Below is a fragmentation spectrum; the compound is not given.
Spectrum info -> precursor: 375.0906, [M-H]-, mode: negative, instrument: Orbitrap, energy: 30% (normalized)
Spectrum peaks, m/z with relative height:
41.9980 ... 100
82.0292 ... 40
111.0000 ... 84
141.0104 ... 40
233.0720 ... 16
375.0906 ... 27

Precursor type [M-H]-; M(neutral) = 375.0906 + 1.0073 = 376.0979 Da.
Of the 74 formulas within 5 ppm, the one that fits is C19H18ClFN2O3 (-3.0 ppm, RDBE 11).
Peak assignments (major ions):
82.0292 C4H4NO-, loss of C15H13ClFNO2
41.9980 CNO-, loss of C18H17ClFNO2; cyanate
Annotation: COc1ccc(Cl)cc1C(=O)NCC1CC(=O)N(c2ccc(F)cc2)C1, C19H18ClFN2O3
Stereo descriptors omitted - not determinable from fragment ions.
